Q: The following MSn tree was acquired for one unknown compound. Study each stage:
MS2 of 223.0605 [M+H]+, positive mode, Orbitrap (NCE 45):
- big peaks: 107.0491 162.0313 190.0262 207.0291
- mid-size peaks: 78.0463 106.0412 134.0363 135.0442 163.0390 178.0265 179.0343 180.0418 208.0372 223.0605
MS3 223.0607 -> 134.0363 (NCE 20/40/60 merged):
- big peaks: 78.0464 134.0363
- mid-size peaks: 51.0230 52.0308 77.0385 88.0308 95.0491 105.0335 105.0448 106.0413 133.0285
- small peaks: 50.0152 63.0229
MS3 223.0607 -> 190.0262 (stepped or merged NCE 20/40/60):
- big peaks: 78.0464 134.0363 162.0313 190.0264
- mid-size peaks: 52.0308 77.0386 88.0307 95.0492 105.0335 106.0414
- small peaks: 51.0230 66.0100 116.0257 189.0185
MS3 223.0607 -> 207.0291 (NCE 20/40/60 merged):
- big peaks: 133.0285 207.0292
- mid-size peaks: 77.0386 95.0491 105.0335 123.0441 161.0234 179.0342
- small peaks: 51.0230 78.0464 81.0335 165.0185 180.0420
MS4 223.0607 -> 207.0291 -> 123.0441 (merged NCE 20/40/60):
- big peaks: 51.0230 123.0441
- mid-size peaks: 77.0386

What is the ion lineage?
C11H11O5+ -(C3H5O3)-> C8H6O2+
C11H11O5+ -(CH5O)-> C10H6O4+
C11H11O5+ -(CH4)-> C10H7O5+
1. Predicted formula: C11H10O5
2. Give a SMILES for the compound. COc1cc2ccc(=O)oc2c(O)c1OC
3. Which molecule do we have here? Fraxidin
4. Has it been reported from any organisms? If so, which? Saposhnikovia divaricata, Salsola laricifolia and 9 more
